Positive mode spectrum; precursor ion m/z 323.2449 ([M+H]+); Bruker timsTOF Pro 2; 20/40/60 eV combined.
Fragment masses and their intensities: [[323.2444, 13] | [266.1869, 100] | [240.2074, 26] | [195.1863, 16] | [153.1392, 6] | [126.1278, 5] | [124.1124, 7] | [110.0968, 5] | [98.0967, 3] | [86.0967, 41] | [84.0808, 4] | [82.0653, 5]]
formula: C17H30N4O2
groups: amide, tertiary amine, urea, pyrrolidine
name: 3-cyclopropyl-1-{2-[9-(propan-2-yl)-3,9-diazabicyclo[4.2.1]nonan-3-yl]propanoyl}urea
smiles: CC(C(=O)NC(=O)NC1CC1)N1CCC2CCC(C1)N2C(C)C
